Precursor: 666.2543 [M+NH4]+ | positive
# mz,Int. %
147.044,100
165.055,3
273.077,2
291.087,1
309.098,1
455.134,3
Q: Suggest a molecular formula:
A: C35H36O12
Q: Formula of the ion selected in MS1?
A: C35H40NO12+
Q: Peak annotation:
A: 455.134 C24H23O9+, 147.044 C9H7O2+
Q: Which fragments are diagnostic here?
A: 147.044 = coumaroyl acylium
Q: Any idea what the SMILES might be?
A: Oc1ccc(C=CC(=O)OCC2OC(OC3Cc4cc(O)cc(O)c4C(C)C3)C(O)C(O)C2OC(=O)C=Cc2ccc(O)cc2)cc1
Q: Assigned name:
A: feroxin B
Q: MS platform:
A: Orbitrap ID-X
Q: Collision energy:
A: 20% (normalized)
